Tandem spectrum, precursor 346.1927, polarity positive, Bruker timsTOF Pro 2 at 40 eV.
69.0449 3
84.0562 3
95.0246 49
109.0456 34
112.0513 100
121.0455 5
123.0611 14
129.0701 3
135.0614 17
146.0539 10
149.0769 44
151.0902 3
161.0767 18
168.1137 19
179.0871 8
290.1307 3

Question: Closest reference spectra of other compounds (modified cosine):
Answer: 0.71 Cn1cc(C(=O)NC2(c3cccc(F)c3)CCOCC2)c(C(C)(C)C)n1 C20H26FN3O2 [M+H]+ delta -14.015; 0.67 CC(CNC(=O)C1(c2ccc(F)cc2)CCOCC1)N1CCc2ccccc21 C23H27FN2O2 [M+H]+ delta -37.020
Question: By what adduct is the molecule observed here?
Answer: [M+H]+
Question: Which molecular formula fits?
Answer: C19H24FN3O2
Question: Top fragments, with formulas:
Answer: 179.0871 C11H12FO+; 161.0767 C11H10F+; 149.0769 C10H10F+; 146.0539 C10H7F+; 135.0614 C9H8F+; 123.0611 C8H8F+; 121.0455 C8H6F+; 109.0456 C7H6F+
Question: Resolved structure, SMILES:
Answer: C1CC(NC(=O)c2cnn(C(C)(C)C)c2)(c2cccc(F)c2)CCO1
